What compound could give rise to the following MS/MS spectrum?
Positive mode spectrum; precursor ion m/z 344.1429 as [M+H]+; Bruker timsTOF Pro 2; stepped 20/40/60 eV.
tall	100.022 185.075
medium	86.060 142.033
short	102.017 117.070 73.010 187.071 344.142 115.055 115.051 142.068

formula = C18H21N3O2S
smiles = Cc1csc(C2COCCN2C(=O)NCC2Cc3ccccc32)n1
